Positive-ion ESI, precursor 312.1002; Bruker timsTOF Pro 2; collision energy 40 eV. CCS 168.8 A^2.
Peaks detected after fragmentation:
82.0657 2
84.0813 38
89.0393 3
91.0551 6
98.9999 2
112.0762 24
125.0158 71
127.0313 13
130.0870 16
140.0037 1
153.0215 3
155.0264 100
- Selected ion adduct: [M+H]+
- Neutral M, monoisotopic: 311.0924
- State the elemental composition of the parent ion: C15H19ClNO4+
- For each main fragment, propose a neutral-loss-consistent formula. 155.0264 C8H8ClO+, 125.0158 C7H6Cl+, 84.0813 C5H10N+
- Which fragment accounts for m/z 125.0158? C7H6Cl+
- How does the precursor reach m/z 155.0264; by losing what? C7H11NO3
- Diagnostic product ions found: 125.0158 = chlorobenzyl; 91.0551 = benzyl/tropylium
- Based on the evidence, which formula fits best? C15H18ClNO4
- Anyone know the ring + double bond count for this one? 7
- Which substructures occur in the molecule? carboxylic acid, amide, methoxy, benzene ring, pyrrolidine, aryl chloride
- Best-matching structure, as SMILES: COc1ccc(Cl)cc1CC(=O)N1CCC(C)(C(=O)O)C1
